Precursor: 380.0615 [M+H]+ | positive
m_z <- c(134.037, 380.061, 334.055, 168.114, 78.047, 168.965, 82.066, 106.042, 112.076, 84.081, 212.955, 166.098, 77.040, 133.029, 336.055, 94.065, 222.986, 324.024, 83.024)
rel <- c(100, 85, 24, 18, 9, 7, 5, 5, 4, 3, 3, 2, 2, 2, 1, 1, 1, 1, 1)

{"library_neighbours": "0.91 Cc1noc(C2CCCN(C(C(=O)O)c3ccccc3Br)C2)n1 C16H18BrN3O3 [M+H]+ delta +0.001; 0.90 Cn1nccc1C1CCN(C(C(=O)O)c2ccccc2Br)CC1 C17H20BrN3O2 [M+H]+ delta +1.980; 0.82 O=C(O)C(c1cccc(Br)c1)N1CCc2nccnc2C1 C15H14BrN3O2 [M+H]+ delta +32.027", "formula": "C16H18BrN3O3", "neutral_losses": "CH2O2 (formic acid (or H2O + CO)) to 334.055", "groups": "carboxylic acid, tertiary amine, benzene ring, piperidine, aryl bromide", "smiles": "Cc1noc(C2CCN(C(C(=O)O)c3ccccc3Br)CC2)n1", "instrument": "Bruker timsTOF Pro 2", "collision_energy": "20/40/60 eV combined", "ccs": "175.1"}
